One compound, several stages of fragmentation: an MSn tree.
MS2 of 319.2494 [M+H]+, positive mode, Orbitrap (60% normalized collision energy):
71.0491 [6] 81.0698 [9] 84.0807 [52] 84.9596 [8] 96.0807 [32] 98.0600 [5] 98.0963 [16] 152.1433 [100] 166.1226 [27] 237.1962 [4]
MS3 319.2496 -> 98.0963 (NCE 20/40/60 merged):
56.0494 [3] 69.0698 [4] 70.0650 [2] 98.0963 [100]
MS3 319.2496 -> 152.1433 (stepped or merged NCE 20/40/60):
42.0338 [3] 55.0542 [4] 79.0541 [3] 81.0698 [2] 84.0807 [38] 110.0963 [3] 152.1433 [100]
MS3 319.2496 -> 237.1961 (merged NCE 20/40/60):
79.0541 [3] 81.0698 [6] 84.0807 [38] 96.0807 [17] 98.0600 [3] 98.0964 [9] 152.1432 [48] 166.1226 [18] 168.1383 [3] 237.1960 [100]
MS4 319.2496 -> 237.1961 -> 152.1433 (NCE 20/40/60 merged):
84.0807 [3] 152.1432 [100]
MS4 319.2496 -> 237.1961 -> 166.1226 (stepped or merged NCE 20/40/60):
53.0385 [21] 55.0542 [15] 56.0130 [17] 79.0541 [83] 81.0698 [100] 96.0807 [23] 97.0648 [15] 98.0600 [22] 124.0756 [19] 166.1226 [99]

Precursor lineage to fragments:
C18H31N4O+ -(C12H19N3O)-> C6H12N+
C18H31N4O+ -(C8H13N3O)-> C10H18N+
C18H31N4O+ -(C4H6N2)-> C14H25N2O+ -(C4H7NO)-> C10H18N+
C18H31N4O+ -(C4H6N2)-> C14H25N2O+ -(C4H9N)-> C10H16NO+
Q: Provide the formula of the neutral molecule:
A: C18H30N4O
Q: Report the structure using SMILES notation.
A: Cc1nccn1CCCC(=O)N1CCC(CN2CCCC2)CC1
